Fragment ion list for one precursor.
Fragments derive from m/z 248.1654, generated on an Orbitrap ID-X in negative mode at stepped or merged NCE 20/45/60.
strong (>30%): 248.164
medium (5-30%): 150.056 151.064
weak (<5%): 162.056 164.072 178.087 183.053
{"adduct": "[M-H]-", "neutral_mass": "249.1729", "formula": "C15H23NO2", "rdbe": "5", "class": "Organoheterocyclic compounds > Pyridines and derivatives > Methylpyridines", "smiles": "CCCCc1c(CC=C(C)C)[nH]c(O)c(C)c1=O"}
